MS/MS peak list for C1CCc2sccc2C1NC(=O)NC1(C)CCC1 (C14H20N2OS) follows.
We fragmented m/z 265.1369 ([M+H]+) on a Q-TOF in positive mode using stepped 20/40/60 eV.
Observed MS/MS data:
Intense [over 30%]: [137.0426]
Moderate [5 to 30%]: [97.0110 103.0547 129.1029 135.0269 139.0393]
Faint [up to 5%]: [77.0388 91.0546 93.0703 122.0185 154.0690 265.1383]
Collision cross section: 159.2
